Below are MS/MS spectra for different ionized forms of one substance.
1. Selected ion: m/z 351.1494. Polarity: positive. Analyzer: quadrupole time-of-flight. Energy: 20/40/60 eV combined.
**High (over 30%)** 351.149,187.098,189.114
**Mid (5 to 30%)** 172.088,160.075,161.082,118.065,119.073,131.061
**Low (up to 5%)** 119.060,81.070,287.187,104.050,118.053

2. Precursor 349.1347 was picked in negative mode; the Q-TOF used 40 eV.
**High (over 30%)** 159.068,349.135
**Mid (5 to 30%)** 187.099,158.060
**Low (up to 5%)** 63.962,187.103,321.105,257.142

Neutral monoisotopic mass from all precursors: 350.1421 from 351.1494 as [M+H]+, 350.1420 from 349.1347 as [M-H]-.
- Identify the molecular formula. C16H22N4O3S
- Main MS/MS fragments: from the [M-H]- precursor, 187.099 C10H11N4-; 159.068 C8H7N4-; 63.962 O2S-
- Write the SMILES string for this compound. CCn1cnnc1-c1ccccc1NS(=O)(=O)CC1CCCCO1
